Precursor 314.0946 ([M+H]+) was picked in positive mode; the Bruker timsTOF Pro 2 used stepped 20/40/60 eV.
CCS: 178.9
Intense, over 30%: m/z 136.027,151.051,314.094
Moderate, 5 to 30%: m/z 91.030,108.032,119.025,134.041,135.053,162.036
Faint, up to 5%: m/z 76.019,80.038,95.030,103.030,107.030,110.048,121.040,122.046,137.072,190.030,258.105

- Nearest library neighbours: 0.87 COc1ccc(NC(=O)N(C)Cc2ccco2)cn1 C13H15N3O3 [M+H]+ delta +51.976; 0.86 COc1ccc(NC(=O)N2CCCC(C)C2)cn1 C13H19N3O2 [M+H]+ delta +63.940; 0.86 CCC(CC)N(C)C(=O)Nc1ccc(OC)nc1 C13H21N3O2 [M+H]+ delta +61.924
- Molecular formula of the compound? C16H12FN3O3
- What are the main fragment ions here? 162.036 C9H5FNO+, 136.027 C6H4N2O2+, 134.041 C8H5FN+, 119.025 C6H3N2O+, 108.032 C5H4N2O+
- Give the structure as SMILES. C(=O)(Nc1ccc(OC)nc1)c1cc(-c2cccc(F)c2)no1
